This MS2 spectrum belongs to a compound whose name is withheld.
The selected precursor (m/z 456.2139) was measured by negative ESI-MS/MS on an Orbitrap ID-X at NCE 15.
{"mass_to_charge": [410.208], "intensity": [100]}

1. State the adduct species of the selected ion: [M+HCOO]-
2. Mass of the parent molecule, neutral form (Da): 411.2158
3. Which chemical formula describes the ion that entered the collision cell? C24H30N3O6-
4. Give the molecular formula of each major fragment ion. 410.208 C23H28N3O4-
5. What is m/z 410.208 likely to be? C23H28N3O4-
6. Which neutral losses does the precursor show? CH2O2 (formic acid from the adduct) to 410.208
7. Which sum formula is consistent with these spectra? C23H29N3O4
8. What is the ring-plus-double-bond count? 11
9. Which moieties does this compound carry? ester; amide; methoxy; benzene ring; indole
10. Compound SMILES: CCOC(=O)c1c(C)[nH]c(CCC(=O)NCCc2c[nH]c3ccc(OC)cc23)c1C
11. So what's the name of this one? ETHYL 5-(2-{[2-(5-METHOXY-1H-INDOL-3-YL)ETHYL]CARBAMOYL}ETHYL)-2,4-DIMETHYL-1H-PYRROLE-3-CARBOXYLATE
